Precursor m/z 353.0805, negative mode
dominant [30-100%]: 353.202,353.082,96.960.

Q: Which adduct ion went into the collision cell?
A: [M+Cl]-
Q: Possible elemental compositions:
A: C10H18N6O4S (+0.2 ppm), C11H19F4N2O2P (-2.9 ppm), C12H19ClF4N2O (-3.5 ppm), C13H17F3N4S (-4.7 ppm); 32 CHNOPSFCl formulas within 5 ppm
Q: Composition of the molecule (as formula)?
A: C10H18N6O4S
Q: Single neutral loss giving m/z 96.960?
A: C10H17ClN6
Q: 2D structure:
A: CNS(=O)(=O)N1CCN(C(=O)Cn2ncn(C)c2=O)CC1
Q: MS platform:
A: Orbitrap ID-X
Q: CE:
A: stepped or merged NCE 15/20/60
